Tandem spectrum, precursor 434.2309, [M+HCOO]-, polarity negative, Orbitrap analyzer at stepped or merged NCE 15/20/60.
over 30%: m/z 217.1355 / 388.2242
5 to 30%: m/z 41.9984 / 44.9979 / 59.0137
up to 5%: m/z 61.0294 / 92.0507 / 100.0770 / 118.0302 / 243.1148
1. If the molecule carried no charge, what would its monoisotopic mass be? 389.2315
2. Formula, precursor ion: C22H32N3O6-
3. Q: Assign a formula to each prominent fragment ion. 388.2242 C21H30N3O4-, 217.1355 C13H17N2O-, 59.0137 C2H3O2-
4. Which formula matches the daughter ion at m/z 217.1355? C13H17N2O-
5. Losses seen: CH2O2 (formic acid from the adduct) to 388.2242
6. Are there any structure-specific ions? 41.9984 = cyanate
7. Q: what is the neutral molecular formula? C21H31N3O4
8. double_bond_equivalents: 8
9. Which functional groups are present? amide, alcohol, urea, benzene ring, piperidine
10. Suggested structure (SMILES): C(=O)(Nc1ccc(C(=O)N2CCCCCC2)cc1)N1CCC(OCCO)CC1
